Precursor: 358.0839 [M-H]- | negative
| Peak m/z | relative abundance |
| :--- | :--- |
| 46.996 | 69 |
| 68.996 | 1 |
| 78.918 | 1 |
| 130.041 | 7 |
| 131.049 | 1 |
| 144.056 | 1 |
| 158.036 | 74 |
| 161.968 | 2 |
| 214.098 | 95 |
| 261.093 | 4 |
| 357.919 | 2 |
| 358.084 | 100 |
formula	C15H16F3N3O2S
smiles	CSCC(C)(C)C(=O)Nc1ccc(-c2noc(C(F)(F)F)n2)cc1
instrument	Orbitrap ID-X
collision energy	merged NCE 20/30/60
